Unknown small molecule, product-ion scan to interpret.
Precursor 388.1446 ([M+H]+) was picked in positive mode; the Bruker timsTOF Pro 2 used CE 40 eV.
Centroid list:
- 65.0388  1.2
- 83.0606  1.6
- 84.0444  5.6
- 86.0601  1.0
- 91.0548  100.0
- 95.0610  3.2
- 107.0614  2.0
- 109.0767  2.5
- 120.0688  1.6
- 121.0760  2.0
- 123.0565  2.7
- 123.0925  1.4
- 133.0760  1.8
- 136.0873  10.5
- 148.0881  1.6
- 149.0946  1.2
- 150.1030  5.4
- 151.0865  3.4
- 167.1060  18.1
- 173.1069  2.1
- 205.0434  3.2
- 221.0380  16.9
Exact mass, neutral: 387.1365
Precursor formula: C18H22N5O3S+
Top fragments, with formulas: 221.0380 C10H9N2O2S+, 205.0434 C10H9N2OS+, 151.0865 C8H11N2O+, 150.1030 C8H12N3+, 136.0873 C7H10N3+, 95.0610 C5H7N2+, 91.0548 C7H7+, 84.0444 C4H6NO+
Diagnostic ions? 91.0548 = benzyl/tropylium
Which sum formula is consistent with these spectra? C18H21N5O3S
Suggested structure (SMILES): Cn1cc(C2OCCC2NS(=O)(=O)c2cnn(Cc3ccccc3)c2)cn1
